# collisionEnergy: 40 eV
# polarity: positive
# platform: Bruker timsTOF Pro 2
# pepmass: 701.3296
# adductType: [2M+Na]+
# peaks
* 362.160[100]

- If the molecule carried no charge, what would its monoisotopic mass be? 339.1695
- So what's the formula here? C18H21N5O2
- Assigned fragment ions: 362.160 C18H21N5NaO2+
